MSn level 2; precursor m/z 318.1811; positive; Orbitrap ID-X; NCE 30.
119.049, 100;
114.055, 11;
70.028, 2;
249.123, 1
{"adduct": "[M+H]+", "neutral_mass": "317.1739", "formula": "C17H23N3O3", "fragments": "119.049 C8H7O+, 114.055 C5H8NO2+", "smiles": "Cc1ccc(C(=O)N2CCN(C(=O)N3CCOCC3)CC2)cc1"}
